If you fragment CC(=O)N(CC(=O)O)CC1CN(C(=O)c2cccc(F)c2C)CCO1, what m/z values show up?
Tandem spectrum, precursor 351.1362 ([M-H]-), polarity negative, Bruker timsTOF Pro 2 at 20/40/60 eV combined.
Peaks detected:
# mass/charge,Abundance,assignment
351.1368,1.000,C17H20FN2O5-
309.1263,0.767,C15H18FN2O4-
109.0464,0.190,C7H6F-
153.0362,0.158,
196.0789,0.112,C10H11FNO2-
72.0462,0.081,C3H6NO-
89.0400,0.039,C7H5-
CCS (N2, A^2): 176.9
